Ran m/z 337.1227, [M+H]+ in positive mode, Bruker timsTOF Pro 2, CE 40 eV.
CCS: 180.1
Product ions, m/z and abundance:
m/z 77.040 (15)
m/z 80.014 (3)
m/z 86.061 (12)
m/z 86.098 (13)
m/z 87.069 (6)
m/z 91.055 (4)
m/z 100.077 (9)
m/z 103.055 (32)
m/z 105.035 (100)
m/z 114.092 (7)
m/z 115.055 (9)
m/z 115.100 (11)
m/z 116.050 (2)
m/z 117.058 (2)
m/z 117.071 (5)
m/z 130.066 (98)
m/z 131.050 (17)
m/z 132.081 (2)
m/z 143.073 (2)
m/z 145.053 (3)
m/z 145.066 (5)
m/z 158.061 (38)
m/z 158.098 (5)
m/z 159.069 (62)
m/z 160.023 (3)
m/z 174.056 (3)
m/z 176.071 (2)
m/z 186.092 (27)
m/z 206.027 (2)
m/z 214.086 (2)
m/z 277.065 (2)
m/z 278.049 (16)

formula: C16H20N2O4S
groups: amide, benzene ring
smiles: O=C(NCCC)C(C)S(=O)(=O)Cc1cc(-c2ccccc2)on1
